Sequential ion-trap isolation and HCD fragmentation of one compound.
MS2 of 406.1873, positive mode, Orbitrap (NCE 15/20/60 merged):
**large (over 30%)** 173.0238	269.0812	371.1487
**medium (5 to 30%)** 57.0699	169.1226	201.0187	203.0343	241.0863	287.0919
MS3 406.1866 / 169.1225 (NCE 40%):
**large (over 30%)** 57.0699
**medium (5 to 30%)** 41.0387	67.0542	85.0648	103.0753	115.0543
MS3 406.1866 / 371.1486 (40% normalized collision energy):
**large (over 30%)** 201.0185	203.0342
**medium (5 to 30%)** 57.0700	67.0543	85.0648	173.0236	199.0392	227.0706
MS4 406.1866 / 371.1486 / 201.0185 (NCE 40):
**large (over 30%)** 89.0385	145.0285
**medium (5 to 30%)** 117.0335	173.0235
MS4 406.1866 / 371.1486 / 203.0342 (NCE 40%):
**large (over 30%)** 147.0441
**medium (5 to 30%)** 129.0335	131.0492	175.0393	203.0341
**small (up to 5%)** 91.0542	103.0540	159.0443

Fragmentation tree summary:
C21H28NO7+, minus C11H11NO5 gives C10H17O2+
C21H28NO7+, minus H5NO gives C21H23O6+, minus C10H18O2 gives C11H5O4+
C21H28NO7+, minus H5NO gives C21H23O6+, minus C10H16O2 gives C11H7O4+
Adduct	[M+NH4]+
Formula	C21H24O7
Name	Heraclenol 2'-O-isovalerate
Smiles	CC(C)CC(=O)OC(COc1c2occc2cc2ccc(=O)oc12)C(C)(C)O
